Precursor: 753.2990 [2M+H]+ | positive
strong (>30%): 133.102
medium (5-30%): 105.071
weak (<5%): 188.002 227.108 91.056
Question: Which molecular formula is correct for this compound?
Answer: C19H24N2O4S
Question: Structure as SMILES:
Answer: CNS(=O)(=O)c1cc(C(=O)N(Cc2ccc(C(C)C)cc2)C2CC2)co1
Question: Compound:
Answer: N-cyclopropyl-5-(methylsulfamoyl)-N-{[4-(propan-2-yl)phenyl]methyl}furan-3-carboxamide
Question: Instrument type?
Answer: Bruker timsTOF Pro 2
Question: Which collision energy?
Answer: 60 eV
Question: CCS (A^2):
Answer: 267.4
